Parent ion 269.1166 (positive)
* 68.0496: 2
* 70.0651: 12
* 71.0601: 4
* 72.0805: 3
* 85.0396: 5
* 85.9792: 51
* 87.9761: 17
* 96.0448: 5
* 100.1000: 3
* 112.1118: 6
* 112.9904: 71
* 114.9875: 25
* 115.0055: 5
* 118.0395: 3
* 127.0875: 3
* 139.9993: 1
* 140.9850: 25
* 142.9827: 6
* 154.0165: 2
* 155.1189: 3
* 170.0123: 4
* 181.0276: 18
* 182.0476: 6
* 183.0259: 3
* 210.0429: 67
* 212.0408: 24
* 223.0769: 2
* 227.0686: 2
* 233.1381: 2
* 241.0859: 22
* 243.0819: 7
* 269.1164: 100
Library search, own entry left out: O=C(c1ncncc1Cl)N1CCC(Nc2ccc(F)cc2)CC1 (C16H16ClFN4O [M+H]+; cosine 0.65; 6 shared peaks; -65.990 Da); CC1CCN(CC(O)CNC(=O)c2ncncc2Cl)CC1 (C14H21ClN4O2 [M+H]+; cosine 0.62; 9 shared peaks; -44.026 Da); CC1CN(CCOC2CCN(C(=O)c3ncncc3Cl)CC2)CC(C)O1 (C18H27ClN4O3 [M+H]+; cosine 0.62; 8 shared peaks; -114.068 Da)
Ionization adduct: [M+H]+
Q: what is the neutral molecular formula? C12H17ClN4O
Detected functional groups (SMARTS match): amide, secondary amine, pyrrolidine, pyrimidine, aryl chloride
Structure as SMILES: C1CNCC1N(CCC)C(=O)c1ncncc1Cl
Which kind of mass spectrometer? Bruker timsTOF Pro 2
CE: 20/40/60 eV combined
CCS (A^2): 160.3
